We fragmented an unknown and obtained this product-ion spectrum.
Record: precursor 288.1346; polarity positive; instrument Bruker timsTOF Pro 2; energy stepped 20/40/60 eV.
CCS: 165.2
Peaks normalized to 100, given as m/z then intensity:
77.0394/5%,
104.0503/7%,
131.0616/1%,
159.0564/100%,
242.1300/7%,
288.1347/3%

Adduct [M+H]+ -> M = 288.1346 - 1.0073 = 287.1273 Da
Elemental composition C15H17N3O3 (+1.2 ppm, RDBE 9), picked from 29 formulas within 10 ppm.
Taking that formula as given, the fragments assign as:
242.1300 C14H16N3O+, loss of formic acid (or H2O + CO) (CH2O2)
159.0564 C9H7N2O+, loss of C6H11NO2
104.0503 C7H6N+, loss of C8H12N2O3
77.0394 C6H5+, loss of C9H13N3O3; phenyl
Fragment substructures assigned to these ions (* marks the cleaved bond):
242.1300 *C(CC1CC1)NC(=O)c1nn(C)c2ccccc12
159.0564 *C(=O)c1nn(C)c2ccccc12
Annotation: Cn1nc(C(=O)NC(CC2CC2)C(=O)O)c2ccccc21, C15H17N3O3
